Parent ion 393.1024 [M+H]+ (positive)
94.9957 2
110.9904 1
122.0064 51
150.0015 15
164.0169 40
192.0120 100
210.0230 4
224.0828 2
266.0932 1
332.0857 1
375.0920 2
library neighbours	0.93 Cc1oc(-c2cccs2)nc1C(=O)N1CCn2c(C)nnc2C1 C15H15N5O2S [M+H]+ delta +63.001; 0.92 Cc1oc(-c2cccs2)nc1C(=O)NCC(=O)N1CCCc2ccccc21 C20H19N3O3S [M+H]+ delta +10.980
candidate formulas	C13H22ClN6O2PS (0.0 ppm), C13H22F2O9S (-0.3 ppm), C20H16N4O3S (+2.1 ppm), C26H17O2P (-3.8 ppm), C11H21N8O2PS2 (-3.9 ppm); 185 CHNOPSFCl formulas within 10 ppm
formula	C20H16N4O3S
rdbe	15
smiles	Cc1cc(Oc2ncccn2)ccc1NC(=O)c1nc(-c2cccs2)oc1C
instrument	Bruker timsTOF Pro 2
collision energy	40 eV
ccs	202.1
